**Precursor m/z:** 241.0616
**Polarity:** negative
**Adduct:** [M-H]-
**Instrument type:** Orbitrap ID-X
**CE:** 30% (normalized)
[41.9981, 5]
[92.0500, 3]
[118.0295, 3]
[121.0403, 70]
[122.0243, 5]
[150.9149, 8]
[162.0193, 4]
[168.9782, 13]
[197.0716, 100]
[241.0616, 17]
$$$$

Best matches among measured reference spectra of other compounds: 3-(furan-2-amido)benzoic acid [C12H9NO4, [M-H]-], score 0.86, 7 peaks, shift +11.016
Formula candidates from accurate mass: C13H10N2O3 (-1.1 ppm), C9H14F3O2P (+2.2 ppm), C8H11ClN6O (+2.4 ppm), C8H19ClN2S2 (+4.4 ppm), C8H13F3N2OS (-4.9 ppm); 11 CHNOPSFCl formulas within 5 ppm
Suggest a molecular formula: C13H10N2O3
Which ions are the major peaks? 197.0716 C12H9N2O-, 162.0193 C8H4NO3-, 121.0403 C6H5N2O-, 92.0500 C6H6N-, 41.9981 CNO-
Any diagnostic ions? 41.9981 = cyanate
What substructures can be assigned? carboxylic acid; amide; benzene ring; pyridine
Which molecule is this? 3-[(pyridin-3-ylcarbonyl)amino]benzoic acid
Annotation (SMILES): O=C(O)c1cccc(NC(=O)c2cccnc2)c1
